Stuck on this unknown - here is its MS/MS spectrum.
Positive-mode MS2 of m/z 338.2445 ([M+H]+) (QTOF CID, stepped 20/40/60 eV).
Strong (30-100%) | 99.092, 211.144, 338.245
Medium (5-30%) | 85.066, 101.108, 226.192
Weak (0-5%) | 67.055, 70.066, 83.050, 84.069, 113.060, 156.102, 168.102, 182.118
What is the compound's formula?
C18H31N3O3
Structure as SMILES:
CC1CCCCN1C(=O)CN1CCN(C(=O)C2CCOCC2)CC1
